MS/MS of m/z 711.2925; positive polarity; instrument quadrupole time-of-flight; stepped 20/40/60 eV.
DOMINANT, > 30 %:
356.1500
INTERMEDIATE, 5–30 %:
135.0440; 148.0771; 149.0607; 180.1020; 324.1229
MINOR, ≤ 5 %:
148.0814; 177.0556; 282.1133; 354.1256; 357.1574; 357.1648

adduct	[2M+H]+
neutral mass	355.1420
formula	C20H21NO5
fragments	356.1500 C20H22NO5+, 324.1229 C19H18NO4+, 180.1020 C10H14NO2+, 149.0607 C9H9O2+, 135.0440 C8H7O2+
smiles	COC(=O)c1ccc(CN(C)C(=O)CCc2ccc3c(c2)OCO3)cc1
name	methyl 4-{[3-(1,3-dioxaindan-5-yl)-N-methylpropanamido]methyl}benzoate
